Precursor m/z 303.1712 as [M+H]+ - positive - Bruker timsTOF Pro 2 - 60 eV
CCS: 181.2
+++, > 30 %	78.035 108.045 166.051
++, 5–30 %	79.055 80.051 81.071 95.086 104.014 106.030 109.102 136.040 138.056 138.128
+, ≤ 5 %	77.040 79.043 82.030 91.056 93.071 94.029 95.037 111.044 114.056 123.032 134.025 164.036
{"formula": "C17H22N2O3", "smiles": "COC(=O)c1cncc(C(=O)N2CCC3(CCCCC3)C2)c1", "name": "methyl 5-{2-azaspiro[4.5]decane-2-carbonyl}pyridine-3-carboxylate"}
